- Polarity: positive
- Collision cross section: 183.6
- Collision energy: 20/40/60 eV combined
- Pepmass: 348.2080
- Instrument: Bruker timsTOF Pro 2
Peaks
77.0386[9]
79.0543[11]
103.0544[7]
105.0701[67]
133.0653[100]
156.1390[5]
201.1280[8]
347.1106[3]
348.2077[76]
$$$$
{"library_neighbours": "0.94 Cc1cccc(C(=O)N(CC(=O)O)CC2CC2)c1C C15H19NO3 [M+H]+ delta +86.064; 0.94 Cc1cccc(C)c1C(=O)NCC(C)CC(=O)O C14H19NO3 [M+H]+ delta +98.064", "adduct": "[M+H]+", "formula": "C22H25N3O", "fragments": "201.1280 C14H17O+; 133.0653 C9H9O+; 105.0701 C8H9+; 103.0544 C8H7+; 77.0386 C6H5+", "smiles": "Cc1ccc2[nH]c(C3CCCN(C(=O)c4c(C)cccc4C)C3)nc2c1"}
